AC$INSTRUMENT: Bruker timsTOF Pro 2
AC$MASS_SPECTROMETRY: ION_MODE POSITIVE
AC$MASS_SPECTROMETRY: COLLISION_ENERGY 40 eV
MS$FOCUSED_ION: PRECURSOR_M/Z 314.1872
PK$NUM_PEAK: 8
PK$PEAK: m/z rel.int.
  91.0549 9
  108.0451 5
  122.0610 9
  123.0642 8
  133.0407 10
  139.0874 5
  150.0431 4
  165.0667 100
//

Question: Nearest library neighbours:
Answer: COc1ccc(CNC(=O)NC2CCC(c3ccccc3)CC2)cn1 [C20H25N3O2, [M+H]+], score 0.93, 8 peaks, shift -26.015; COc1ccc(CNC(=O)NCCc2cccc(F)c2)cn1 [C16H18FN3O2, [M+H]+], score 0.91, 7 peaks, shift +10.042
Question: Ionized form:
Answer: [M+H]+
Question: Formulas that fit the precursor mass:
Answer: C12H29Cl2N5 (-0.2 ppm), C18H23N3O2 (+2.9 ppm), C17H28ClNO2 (-3.0 ppm); 26 CHNOPSFCl formulas within 10 ppm
Question: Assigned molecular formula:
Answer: C18H23N3O2
Question: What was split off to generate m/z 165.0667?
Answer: C10H15N
Question: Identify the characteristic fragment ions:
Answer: 91.0549 = benzyl/tropylium
Question: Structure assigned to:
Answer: 3-[(6-methoxypyridin-3-yl)methyl]-1-(2-methyl-1-phenylpropyl)urea
Question: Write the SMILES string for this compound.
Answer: COc1ccc(CNC(=O)NC(c2ccccc2)C(C)C)cn1
